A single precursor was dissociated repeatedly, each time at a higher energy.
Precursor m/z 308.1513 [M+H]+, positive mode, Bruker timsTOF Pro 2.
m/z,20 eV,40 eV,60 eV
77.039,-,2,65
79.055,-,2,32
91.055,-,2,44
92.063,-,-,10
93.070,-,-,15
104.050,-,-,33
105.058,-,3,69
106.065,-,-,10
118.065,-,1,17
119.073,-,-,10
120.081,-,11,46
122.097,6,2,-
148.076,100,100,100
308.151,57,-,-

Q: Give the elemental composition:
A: C17H17N5O
Q: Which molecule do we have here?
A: 4-(dimethylamino)-N-[3-(4H-1,2,4-triazol-3-yl)phenyl]benzamide
Q: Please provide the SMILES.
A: c1(C(=O)Nc2cccc(-c3nnc[nH]3)c2)ccc(N(C)C)cc1
